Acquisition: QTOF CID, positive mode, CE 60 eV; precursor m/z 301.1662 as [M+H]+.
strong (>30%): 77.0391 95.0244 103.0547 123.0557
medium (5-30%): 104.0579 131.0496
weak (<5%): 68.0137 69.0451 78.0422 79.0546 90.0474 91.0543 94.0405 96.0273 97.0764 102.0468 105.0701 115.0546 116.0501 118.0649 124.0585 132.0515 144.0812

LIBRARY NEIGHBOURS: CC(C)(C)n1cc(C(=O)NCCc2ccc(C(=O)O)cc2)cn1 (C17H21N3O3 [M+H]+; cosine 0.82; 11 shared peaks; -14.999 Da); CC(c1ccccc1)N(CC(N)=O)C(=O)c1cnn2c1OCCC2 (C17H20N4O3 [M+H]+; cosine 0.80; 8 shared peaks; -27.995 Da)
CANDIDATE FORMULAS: C16H20N4O2 (+1.0 ppm), C10H26Cl2N6 (-2.3 ppm), C10H25ClN4O4 (+8.3 ppm), C11H26FN2O4P (-8.3 ppm), C12H26ClFN2O3 (-8.9 ppm); 27 CHNOPSFCl formulas within 10 ppm
FORMULA: C16H20N4O2
SMILES: CCn1cc(C(=O)NCCc2cccc(C(=O)NC)c2)cn1
